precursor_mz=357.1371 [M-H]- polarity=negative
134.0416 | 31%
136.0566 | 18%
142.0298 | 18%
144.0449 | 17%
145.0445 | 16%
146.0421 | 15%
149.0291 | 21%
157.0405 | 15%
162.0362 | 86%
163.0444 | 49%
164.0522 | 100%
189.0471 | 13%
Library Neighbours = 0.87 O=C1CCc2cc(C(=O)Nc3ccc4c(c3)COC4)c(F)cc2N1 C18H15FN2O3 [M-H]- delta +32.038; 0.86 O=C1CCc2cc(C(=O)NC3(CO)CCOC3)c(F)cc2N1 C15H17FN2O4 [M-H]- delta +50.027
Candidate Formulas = C18H19FN4O3 (+0.7 ppm), C16H24FN2O4P (-3.9 ppm), C13H28ClFN4S2 (+4.4 ppm), C11H24F2N6OS2 (+6.3 ppm), C12H26N2O8S (+9.5 ppm); 75 CHNOPSFCl formulas within 10 ppm
Formula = C18H19FN4O3
Smiles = Cn1cc(C2OCCC2NC(=O)c2cc3c(cc2F)NC(=O)CC3)cn1
Instrument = Bruker timsTOF Pro 2
Collision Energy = 60 eV
Ccs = 194.2
